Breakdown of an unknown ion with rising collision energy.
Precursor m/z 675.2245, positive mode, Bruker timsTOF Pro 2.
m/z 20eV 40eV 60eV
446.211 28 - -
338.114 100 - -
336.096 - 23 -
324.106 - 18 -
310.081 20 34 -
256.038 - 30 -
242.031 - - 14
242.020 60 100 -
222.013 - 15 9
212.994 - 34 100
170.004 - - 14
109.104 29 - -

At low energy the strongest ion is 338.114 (C13H19F3N3O2S+), but at high energy 212.994 (C5H4F3N2O2S+) outgrows it.
Question: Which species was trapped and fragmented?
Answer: [2M+H]+
Question: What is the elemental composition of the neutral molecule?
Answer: C13H18F3N3O2S
Question: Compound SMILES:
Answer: O=S(=O)(c1cn(C)nc1C(F)(F)F)N1CC(C)(C)C1C1CC1
